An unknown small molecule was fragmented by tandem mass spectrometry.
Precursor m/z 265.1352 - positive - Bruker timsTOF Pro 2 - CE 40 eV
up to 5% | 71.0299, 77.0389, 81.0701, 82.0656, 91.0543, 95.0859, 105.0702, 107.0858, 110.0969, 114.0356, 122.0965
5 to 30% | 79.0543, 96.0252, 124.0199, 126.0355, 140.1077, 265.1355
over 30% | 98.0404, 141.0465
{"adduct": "[M+H]+", "neutral_mass": "264.1274", "precursor_ion": "C14H18FN2O2+", "fragments": "141.0465 C6H6FN2O+; 140.1077 C8H14NO+; 126.0355 C6H5FNO+; 124.0199 C6H3FNO+; 98.0404 C5H5FN+; 96.0252 C5H3FN+; 81.0701 C6H9+; 79.0543 C6H7+", "formula": "C14H17FN2O2", "rdbe": "7", "groups": "amide, alcohol, pyridine, aryl fluoride", "smiles": "O=C(NC1C2CCC(C2)C1CO)c1cncc(F)c1"}
